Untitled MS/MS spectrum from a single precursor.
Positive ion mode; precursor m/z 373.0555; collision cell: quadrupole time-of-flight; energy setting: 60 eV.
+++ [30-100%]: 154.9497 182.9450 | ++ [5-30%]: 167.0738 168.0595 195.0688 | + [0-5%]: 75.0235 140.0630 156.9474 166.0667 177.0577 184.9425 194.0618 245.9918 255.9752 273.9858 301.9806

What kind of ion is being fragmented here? [M+H]+. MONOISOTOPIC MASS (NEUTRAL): 372.0473. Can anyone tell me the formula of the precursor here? C18H18BrN2O2+. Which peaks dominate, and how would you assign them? 195.0688 C13H9NO+, 182.9450 C7H4BrO+, 154.9497 C6H4Br+. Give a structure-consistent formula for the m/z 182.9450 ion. C7H4BrO+. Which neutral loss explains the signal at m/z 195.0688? C5H9BrNO. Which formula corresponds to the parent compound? C18H17BrN2O2. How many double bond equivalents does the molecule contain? 11. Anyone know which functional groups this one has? amide; benzene ring; pyrrolidine; aryl bromide. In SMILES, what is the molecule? O=C(Nc1cccc(C(=O)N2CCCC2)c1)c1cccc(Br)c1.
